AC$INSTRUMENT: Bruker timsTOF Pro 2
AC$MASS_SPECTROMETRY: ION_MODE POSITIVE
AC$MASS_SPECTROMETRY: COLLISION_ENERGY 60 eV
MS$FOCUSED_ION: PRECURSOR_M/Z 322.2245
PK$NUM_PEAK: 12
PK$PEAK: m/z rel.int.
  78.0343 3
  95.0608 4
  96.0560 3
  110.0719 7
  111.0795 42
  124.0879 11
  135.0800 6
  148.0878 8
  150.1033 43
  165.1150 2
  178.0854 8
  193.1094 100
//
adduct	[M+H]+
formula	C16H27N5O2
groups	urea; morpholine
smiles	CCc1nc2n(n1)CC(NC(=O)N1CCOC(C)(CC)C1)CC2
